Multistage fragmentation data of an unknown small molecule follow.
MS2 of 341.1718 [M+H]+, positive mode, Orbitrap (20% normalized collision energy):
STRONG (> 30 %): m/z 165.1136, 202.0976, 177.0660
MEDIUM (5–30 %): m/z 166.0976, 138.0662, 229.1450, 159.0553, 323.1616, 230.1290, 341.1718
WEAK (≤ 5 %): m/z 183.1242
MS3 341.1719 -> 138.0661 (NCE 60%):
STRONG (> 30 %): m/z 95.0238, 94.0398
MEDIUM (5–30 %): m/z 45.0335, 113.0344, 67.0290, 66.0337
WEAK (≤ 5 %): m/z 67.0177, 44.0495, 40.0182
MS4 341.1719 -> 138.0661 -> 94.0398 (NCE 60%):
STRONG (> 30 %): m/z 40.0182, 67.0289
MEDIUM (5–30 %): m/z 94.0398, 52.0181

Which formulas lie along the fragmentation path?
C17H21N6O2+ -(C11H13N3O)-> C6H8N3O+ -(C2H4O)-> C4H4N3+
{"formula": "C17H20N6O2", "smiles": "CCN(CCNC(=O)c1ccn[nH]1)C(=O)c1cc(C)cc2cn[nH]c12"}
